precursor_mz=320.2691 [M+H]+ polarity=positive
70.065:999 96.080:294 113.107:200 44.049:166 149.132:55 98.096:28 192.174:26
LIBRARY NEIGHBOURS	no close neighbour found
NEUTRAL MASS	319.2624
CANDIDATE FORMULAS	C19H33N3O (-1.7 ppm), C12H30FN9 (+3.1 ppm)
FORMULA	C19H33N3O
FRAGMENTS	113.107 C6H13N2+; 96.080 C6H10N+; 70.065 C4H8N+
GROUPS	amide, primary amine, tertiary amine, piperidine
SMILES	CN(CC12CC3CC(CC(C3)C1)C2)C(=O)CN1CCC(N)CC1
INSTRUMENT	Orbitrap ID-X
COLLISION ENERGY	NCE 60
